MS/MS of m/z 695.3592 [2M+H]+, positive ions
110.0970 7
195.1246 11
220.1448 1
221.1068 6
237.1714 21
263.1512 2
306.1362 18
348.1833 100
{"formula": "C17H22FN5O2", "fragments": "348.1833 C17H23FN5O2+; 306.1362 C14H17FN5O2+; 237.1714 C12H21N4O+", "groups": "amide; pyrrolidine; aryl fluoride", "smiles": "C1CC1C1CCN(C(=O)c2cc(F)c[nH]2)C1c1n[nH]c(=O)n1C(C)C", "instrument": "Bruker timsTOF Pro 2", "collision_energy": "40 eV", "ccs": "293.2"}
